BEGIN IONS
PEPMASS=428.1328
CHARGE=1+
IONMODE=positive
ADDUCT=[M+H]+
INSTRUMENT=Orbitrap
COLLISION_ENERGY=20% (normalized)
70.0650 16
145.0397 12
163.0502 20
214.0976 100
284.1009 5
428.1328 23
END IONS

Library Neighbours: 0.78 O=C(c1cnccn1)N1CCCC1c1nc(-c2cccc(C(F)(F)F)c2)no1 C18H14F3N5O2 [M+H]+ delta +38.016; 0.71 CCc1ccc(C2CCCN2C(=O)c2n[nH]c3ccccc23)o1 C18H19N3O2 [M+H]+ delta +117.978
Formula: C21H16F3N5O2
Precursor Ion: C21H17F3N5O2+
Fragments: 284.1009 C13H13F3N3O+, 214.0976 C12H12N3O+, 145.0397 C8H5N2O+, 70.0650 C4H8N+
Diagnostic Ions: 70.0650 = pyrrolinium (proline/pyrrolidine immonium)
Smiles: O=C(c1n[nH]c2ccccc12)N1CCCC1c1nc(-c2cccc(C(F)(F)F)c2)no1
Name: 3-(2-{3-[3-(TRIFLUOROMETHYL)PHENYL]-1,2,4-OXADIAZOL-5-YL}PYRROLIDINE-1-CARBONYL)-1H-INDAZOLE
